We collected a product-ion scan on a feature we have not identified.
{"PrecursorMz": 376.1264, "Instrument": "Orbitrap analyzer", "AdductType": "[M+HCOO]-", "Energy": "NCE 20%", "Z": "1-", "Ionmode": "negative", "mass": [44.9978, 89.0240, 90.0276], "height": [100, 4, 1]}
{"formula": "C15H25NO3S2", "smiles": "s1c(CNCC2(O)CCS(=O)(=O)CC2)ccc1C(C)(C)C"}
